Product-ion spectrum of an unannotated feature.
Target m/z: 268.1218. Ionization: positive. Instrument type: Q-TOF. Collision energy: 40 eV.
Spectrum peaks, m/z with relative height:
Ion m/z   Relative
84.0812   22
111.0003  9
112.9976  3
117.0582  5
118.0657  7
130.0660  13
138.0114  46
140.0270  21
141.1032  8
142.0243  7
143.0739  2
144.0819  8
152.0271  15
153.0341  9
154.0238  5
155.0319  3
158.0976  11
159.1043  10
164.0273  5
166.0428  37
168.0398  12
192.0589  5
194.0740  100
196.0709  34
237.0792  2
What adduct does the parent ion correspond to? [M+H]+
Formula: C13H18ClN3O
Tentative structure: CNC(=O)NC1CCCN(c2ccccc2Cl)C1
